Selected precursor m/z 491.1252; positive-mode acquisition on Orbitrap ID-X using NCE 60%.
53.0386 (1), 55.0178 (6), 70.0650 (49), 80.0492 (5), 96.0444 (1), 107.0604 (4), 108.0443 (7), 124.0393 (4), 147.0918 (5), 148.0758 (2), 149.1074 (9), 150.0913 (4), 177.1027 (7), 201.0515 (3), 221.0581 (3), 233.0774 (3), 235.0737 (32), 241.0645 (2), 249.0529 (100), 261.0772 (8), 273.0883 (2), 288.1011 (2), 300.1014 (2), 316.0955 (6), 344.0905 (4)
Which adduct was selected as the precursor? [M+H]+
Which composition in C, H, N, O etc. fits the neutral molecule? C24H21F3N2O4S
From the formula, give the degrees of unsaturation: 14
Canonical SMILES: O=C(Cn1cc(S(=O)(=O)N2CCCC2)ccc1=O)c1ccc(-c2cccc(C(F)(F)F)c2)cc1
Known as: TBOPP
